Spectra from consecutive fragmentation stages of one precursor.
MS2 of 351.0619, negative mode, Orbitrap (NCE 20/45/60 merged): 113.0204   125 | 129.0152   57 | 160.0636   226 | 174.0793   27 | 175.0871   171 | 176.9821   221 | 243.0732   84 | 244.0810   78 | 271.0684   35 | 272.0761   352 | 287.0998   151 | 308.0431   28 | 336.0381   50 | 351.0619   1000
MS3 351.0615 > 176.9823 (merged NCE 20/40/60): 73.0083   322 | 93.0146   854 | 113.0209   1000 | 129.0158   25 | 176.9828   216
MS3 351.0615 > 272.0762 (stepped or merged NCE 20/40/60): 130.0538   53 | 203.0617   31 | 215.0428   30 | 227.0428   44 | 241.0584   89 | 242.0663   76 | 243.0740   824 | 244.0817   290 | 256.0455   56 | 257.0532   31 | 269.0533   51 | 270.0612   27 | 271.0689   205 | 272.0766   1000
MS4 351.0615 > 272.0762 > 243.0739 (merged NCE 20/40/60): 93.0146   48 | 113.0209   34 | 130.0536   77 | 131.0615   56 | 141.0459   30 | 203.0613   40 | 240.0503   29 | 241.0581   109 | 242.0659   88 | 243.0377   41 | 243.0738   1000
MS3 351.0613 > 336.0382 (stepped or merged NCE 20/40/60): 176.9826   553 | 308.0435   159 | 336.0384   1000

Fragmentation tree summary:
C16H13F2N2O3S- -(C10H10N2O)-> C6H3F2O2S-
C16H13F2N2O3S- -(CH3)-> C15H10F2N2O3S-
1. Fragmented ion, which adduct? [M-H]-
2. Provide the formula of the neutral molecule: C16H14F2N2O3S
3. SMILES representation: CN1C(=O)CCc2cc(NS(=O)(=O)c3cc(F)cc(F)c3)ccc21
4. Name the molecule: 3,5-difluoro-N-(1-methyl-2-oxo-1,2,3,4-tetrahydroquinolin-6-yl)benzene-1-sulfonamide
